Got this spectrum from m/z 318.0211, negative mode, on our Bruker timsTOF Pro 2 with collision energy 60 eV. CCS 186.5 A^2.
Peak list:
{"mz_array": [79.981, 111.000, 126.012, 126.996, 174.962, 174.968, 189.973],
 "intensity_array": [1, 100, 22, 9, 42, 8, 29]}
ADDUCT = [M-H]-
FORMULA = C12H14ClNO5S
GROUPS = carboxylic acid; sulfonamide; benzene ring; morpholine; aryl chloride
NAME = 2-[4-(4-chlorobenzenesulfonyl)morpholin-2-yl]acetic acid
SMILES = OC(=O)CC1CN(S(=O)(=O)c2ccc(Cl)cc2)CCO1
